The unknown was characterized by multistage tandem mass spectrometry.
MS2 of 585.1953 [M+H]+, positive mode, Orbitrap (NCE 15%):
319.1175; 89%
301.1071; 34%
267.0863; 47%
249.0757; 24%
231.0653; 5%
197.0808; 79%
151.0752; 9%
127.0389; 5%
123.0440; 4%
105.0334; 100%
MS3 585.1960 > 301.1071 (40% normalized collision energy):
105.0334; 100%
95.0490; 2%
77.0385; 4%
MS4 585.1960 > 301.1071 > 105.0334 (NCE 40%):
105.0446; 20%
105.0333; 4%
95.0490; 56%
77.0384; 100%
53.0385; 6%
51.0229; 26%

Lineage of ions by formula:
C30H33O12+ -(C13H16O7)-> C17H17O5+ -(C10H12O4)-> C7H5O+
Formula: C30H32O12
Smiles: CC12CC(O)C3CC1(OC1OC(COC(=O)c4ccccc4)C(O)C(O)C1O)C3(COC(=O)c1ccccc1)C(=O)O2
Name: Benzoylalbiflorin
